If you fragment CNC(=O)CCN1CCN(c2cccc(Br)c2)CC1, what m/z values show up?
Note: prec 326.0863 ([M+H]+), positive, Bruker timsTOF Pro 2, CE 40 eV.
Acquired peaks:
70.0658 197 C4H8N+
154.9491 37 C6H4Br+
174.1154 80 C11H14N2+
181.9602 323 C7H5BrN+
209.9919 999 C9H9BrN+
225.0026 51 C9H10BrN2+
238.0104 478 C10H11BrN2+
253.0343 702 C11H14BrN2+
CCS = 173.7
